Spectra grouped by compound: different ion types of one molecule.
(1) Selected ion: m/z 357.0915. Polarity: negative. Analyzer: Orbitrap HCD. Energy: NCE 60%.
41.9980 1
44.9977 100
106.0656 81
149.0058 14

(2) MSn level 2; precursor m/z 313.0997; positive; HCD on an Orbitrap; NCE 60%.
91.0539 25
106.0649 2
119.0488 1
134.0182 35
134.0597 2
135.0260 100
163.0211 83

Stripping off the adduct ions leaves 312.0933 from 357.0915 as [M+HCOO]-; 312.0924 from 313.0997 as [M+H]+.
Formula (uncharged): C17H16N2O2S. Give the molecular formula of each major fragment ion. from the [M+HCOO]- precursor, 106.0656 C7H8N-. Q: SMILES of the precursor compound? Cc1ccccc1NC(=O)NCc1cc(-c2ccoc2)cs1.
